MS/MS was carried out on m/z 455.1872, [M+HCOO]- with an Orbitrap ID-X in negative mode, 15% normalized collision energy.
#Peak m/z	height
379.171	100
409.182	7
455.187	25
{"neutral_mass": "410.1905", "candidate_formulas": "C18H35O6PS (-0.5 ppm), C18H33ClFN2O3P (-2.8 ppm), C19H36FO2PS2 (+2.8 ppm), C22H28F2O5 (-3.6 ppm), C10H28F2N8O5S (+4.5 ppm); 60 CHNOPSFCl formulas within 5 ppm", "formula": "C22H28F2O5", "fragments": "409.182 C22H27F2O5-; 379.171 C21H25F2O4-", "smiles": "CC1CC2C3CC(F)C4=CC(=O)C=CC4(C)C3(F)C(O)CC2(C)C1(O)C(=O)CO"}
